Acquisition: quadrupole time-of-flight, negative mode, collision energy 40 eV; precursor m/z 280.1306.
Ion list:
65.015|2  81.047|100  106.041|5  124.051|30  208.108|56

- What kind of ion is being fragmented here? [M-H]-
- Any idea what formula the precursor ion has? C13H18N3O4-
- Loss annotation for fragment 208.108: C3H4O2
- Give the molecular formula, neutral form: C13H19N3O4
- What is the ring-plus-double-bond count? 6
- Functional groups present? carboxylic acid; amide; imidazole
- Annotation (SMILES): Cc1nc(C(=O)N(CCC(=O)O)CC2CCCO2)c[nH]1
